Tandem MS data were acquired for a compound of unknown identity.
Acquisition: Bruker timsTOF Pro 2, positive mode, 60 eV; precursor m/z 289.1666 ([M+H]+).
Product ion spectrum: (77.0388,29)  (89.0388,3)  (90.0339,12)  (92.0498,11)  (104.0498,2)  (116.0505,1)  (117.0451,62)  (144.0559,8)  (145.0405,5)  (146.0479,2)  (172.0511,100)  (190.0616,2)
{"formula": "C15H20N4O2", "smiles": "CCCC(C)(CO)NC(=O)c1ncn(-c2ccccc2)n1", "name": "N-(1-hydroxy-2-methylpentan-2-yl)-1-phenyl-1H-1,2,4-triazole-3-carboxamide"}
